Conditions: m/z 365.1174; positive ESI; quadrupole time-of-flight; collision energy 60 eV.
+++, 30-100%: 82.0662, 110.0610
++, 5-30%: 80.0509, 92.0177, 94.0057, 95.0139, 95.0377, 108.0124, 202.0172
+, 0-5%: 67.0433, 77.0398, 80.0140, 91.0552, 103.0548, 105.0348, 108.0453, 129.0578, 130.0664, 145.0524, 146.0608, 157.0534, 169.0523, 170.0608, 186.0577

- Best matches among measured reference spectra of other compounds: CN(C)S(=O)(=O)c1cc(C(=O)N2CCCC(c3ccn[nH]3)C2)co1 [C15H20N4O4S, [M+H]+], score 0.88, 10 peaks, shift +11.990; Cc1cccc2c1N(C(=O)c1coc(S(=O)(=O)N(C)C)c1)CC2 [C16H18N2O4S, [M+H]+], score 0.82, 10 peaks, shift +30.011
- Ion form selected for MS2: [M+H]+
- Identify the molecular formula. C17H20N2O5S
- What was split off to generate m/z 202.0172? C10H13NO
- Output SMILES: CN(C)S(=O)(=O)c1cc(C(=O)Nc2ccccc2OCC2CC2)co1
- Identify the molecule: N-[2-(cyclopropylmethoxy)phenyl]-5-(dimethylsulfamoyl)furan-3-carboxamide
